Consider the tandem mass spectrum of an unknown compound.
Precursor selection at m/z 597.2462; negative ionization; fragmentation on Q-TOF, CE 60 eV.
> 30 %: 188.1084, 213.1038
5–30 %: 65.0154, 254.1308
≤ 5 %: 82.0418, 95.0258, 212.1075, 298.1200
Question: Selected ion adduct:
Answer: [2M-H]-
Question: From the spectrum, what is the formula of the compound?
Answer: C16H17N3O3
Question: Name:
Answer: 3-(3-methyl-3-phenylcyclobutaneamido)-1H-pyrazole-5-carboxylic acid
Question: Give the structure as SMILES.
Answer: C(=O)(O)c1cc(NC(=O)C2CC(C)(c3ccccc3)C2)n[nH]1
